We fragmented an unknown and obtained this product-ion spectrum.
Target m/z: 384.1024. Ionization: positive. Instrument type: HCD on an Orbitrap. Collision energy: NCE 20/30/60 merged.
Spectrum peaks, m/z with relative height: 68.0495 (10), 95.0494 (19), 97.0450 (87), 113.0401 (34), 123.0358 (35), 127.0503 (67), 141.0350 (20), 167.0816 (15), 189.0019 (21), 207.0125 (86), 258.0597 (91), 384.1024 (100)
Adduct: [M+H]+
m/z 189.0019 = C7H6FO3S+
Loss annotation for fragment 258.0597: C5H6N2O2
Assigned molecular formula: C16H18FN3O5S
Elucidated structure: COc1cncc(OC2CCN(S(=O)(=O)c3cc(F)ccc3OC)C2)n1
